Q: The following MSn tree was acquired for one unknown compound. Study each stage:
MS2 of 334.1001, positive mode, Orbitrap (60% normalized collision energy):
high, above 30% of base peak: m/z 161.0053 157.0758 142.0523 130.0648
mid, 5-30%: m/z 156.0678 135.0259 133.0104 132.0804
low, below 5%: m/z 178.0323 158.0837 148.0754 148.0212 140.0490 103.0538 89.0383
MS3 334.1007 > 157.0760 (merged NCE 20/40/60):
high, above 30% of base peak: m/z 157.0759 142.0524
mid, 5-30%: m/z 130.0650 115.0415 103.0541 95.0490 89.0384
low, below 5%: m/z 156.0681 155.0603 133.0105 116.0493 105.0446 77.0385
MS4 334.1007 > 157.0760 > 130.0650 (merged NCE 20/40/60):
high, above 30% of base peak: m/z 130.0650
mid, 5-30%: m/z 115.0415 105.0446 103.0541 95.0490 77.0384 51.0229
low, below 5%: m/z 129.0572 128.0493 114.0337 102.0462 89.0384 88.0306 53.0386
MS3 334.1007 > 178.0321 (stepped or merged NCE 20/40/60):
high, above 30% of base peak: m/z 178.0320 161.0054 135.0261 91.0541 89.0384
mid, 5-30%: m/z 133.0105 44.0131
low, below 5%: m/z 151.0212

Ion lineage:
C19H16N3OS+ -(C9H7NOS)-> C10H9N2+ -(CHN)-> C9H8N+
C19H16N3OS+ -(C10H8N2)-> C9H8NOS+
Q: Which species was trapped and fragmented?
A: [M+H]+
Q: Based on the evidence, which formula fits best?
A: C19H15N3OS
Q: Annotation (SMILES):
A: N(=Cc1c(C)[nH]c2ccccc12)NC(=O)c1csc2ccccc12
